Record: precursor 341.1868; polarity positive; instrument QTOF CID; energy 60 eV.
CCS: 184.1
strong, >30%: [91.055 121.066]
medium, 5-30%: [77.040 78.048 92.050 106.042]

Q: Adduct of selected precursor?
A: [M+H]+
Q: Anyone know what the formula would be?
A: C20H24N2O3
Q: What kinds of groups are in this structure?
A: amide, methoxy, benzene ring, pyridine
Q: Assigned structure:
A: COc1cccc(CN(CC2CCCO2)C(=O)c2ccc(C)cn2)c1
